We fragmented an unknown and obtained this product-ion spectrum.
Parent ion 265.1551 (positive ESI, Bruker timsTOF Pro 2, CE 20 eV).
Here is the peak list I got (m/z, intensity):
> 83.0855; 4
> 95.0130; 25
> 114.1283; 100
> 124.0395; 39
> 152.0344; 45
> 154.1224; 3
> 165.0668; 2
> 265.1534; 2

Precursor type [M+H]+; M(neutral) = 265.1551 - 1.0073 = 264.1478 Da.
Considering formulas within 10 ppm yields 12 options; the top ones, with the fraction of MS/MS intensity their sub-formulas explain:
C7H20N8OS -1.0 ppm, 71%
C14H20N2O3 +1.6 ppm, 100%
C9H21ClN6O +4.9 ppm, 100%
C8H21N6O2P +5.5 ppm, 70%
C7H17FN8O2 +7.5 ppm, 71%
Tie-break: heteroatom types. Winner C14H20N2O3 (+1.6 ppm, RDBE 6); runner-up C9H21ClN6O needs more element kinds.
Explained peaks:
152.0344 C7H6NO3+, loss of C7H15N
124.0395 C6H6NO2+, loss of C8H15NO
114.1283 C7H16N+, loss of C7H5NO3
95.0130 C5H3O2+, loss of C9H18N2O
83.0855 C6H11+, loss of C8H10N2O3
Proposed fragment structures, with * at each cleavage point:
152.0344 *C(=O)CNC(=O)c1ccoc1
124.0395 *CNC(=O)c1ccoc1
114.1283 *N(C)C1CCCCC1
95.0130 *C(=O)c1ccoc1
Identified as c1occc1C(=O)NCC(=O)N(C)C1CCCCC1 (molecular formula C14H20N2O3).
